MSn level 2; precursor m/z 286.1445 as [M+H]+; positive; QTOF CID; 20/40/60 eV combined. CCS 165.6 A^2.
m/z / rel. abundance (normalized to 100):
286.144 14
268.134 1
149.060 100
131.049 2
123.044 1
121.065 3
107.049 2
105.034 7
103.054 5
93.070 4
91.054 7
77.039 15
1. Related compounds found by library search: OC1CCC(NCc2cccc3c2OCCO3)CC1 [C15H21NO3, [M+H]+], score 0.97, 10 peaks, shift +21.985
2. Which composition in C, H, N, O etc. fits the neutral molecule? C17H19NO3
3. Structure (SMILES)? OCc1ccccc1CNCc1cccc2c1OCCO2
